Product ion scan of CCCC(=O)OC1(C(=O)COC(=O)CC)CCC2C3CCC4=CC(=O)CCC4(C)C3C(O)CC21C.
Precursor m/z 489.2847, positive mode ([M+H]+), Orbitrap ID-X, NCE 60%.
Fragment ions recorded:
185.1328:14[C14H17+] 163.1112:14[C11H15O+] 159.1171:12[C12H15+] 157.1017:13[C12H13+] 145.1009:20[C11H13+] 143.0858:23[C11H11+] 141.0703:13[C11H9+] 123.0801:16[C8H11O+] 121.0647:58[C8H9O+] 97.0646:16[C6H9O+] 57.0334:100[C3H5O+]
